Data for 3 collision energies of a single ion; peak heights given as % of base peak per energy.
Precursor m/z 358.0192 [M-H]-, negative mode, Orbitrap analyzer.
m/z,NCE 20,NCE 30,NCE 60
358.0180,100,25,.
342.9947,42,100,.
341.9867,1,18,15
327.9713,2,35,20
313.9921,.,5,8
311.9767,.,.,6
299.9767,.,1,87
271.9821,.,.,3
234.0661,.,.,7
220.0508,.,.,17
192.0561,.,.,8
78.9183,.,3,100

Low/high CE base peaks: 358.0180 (C16H13BrN3O2-) / 78.9183 (Br-).
FRAGMENTS	342.9947 C15H10BrN3O2-; 341.9867 C15H9BrN3O2-; 327.9713 C14H7BrN3O2-; 299.9767 C13H7BrN3O-; 78.9183 Br-
FORMULA	C16H14BrN3O2
SMILES	COc1cc2ncnc(Nc3cccc(Br)c3)c2cc1OC
